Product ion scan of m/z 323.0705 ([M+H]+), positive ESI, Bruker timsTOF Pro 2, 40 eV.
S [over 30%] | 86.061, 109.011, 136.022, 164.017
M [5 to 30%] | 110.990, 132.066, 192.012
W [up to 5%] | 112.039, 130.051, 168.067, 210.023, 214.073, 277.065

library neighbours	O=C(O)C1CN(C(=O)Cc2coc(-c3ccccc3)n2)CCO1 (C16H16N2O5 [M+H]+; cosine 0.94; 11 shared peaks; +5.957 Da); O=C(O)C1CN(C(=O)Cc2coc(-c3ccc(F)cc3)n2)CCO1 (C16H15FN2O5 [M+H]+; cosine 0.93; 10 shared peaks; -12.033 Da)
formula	C14H14N2O5S
fragments	277.065 C13H13N2O3S+; 192.012 C9H6NO2S+; 164.017 C8H6NOS+; 136.022 C7H6NS+; 132.066 C5H10NO3+; 86.061 C4H8NO+
neutral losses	CH2O2 (formic acid (or H2O + CO)) to 277.065
groups	carboxylic acid, amide, morpholine, thiophene
smiles	O=C(O)C1COCCN1C(=O)Cc1coc(-c2cccs2)n1
